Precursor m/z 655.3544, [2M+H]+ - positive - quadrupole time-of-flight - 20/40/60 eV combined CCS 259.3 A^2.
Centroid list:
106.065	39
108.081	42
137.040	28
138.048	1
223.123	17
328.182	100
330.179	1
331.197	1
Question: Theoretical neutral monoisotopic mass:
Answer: 327.1747
Question: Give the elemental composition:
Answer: C19H22FN3O
Question: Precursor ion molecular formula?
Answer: C38H45F2N6O2+
Question: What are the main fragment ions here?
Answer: 328.182 C19H23FN3O+; 108.081 C7H10N+; 106.065 C7H8N+
Question: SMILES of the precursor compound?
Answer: CC(c1cccnc1)N1CCN(C(=O)c2ccc(F)c(C)c2)CC1
